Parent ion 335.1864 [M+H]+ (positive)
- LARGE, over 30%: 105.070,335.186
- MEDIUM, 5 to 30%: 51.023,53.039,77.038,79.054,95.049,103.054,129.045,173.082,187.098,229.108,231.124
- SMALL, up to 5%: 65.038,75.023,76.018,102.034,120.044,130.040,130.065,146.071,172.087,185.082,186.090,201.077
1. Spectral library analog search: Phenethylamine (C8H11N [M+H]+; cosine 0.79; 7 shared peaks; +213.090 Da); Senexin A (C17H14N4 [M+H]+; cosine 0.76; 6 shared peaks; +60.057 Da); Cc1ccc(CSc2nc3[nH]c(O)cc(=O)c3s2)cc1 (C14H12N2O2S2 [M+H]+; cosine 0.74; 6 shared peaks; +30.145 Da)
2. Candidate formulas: C12H23F5N4O (-0.2 ppm), C20H22N4O (-0.7 ppm), C15H22F4N4 (+3.2 ppm), C17H23FN4O2 (-4.1 ppm); 17 CHNOPSFCl formulas within 5 ppm
3. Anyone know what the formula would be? C20H22N4O
4. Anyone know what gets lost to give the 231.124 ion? C8H8
5. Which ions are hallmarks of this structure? 77.038 = phenyl
6. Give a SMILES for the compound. Cc1ccc(CNc2nnc(N3CCOCC3)c3ccccc23)cc1
7. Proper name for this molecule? N-[(4-METHYLPHENYL)METHYL]-4-(MORPHOLIN-4-YL)PHTHALAZIN-1-AMINE
8. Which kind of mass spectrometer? Orbitrap ID-X, MSn scans merged into one pseudo-MS2
9. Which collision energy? merged NCE 20/40/45/60
